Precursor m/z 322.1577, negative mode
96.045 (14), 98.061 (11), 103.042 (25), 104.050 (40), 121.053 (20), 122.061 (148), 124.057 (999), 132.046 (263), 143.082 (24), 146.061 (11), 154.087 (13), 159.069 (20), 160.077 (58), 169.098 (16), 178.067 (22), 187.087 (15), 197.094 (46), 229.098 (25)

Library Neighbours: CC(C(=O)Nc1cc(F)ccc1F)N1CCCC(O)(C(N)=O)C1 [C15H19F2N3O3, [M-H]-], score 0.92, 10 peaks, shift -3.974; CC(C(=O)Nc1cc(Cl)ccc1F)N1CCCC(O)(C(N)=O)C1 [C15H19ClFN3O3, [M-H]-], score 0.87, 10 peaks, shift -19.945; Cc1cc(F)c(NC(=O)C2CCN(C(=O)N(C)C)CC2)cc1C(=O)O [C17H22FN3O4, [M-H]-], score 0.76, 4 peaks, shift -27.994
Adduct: [M-H]-
Candidate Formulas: C16H22FN3O3 (+1.4 ppm), C11H26ClN7S (-2.8 ppm), C19H21N3O2 (+4.9 ppm), C16H25N3O2S (-5.5 ppm), C24H21N (-7.5 ppm); 28 CHNOPSFCl formulas within 10 ppm
Formula: C16H22FN3O3
Smiles: Cc1ccc(NC(=O)C(C)N2CCCC(O)(C(N)=O)C2)c(F)c1
Name: 1-{1-[(2-fluoro-4-methylphenyl)carbamoyl]ethyl}-3-hydroxypiperidine-3-carboxamide
Instrument: Bruker timsTOF Pro 2
Collision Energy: 40 eV
Ccs: 175.9
